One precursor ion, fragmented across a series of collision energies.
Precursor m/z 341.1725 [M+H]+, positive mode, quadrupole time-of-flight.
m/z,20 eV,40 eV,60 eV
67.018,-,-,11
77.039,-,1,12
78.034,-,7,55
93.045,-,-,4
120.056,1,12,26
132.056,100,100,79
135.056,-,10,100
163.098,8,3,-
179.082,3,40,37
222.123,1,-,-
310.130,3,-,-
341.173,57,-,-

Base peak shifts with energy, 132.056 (C7H6N3+) first, then 135.056 (C7H7N2O+) at the top of the ramp.
FORMULA	C17H20N6O2
SMILES	CC1Cc2c(C(=O)N(C)Cc3nnc4ccccn34)n[nH]c2C(C)O1
